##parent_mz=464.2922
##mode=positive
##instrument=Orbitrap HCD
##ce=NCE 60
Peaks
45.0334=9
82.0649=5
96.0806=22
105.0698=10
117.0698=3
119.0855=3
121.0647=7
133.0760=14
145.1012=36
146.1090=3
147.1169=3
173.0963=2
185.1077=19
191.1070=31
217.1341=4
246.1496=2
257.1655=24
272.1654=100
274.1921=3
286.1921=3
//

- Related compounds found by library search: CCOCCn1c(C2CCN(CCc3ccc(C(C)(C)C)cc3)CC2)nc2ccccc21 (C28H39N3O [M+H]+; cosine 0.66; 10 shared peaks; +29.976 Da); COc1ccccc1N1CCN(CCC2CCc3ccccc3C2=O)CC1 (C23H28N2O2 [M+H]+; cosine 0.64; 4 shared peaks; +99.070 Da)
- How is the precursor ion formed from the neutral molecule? [M+H]+
- Which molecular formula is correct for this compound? C28H37N3O3
- Output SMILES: CCOCCn1c(C2CCN(CCc3ccc(C(C)(C)C(=O)O)cc3)CC2)nc2ccccc21
- Proposed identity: Bilastine
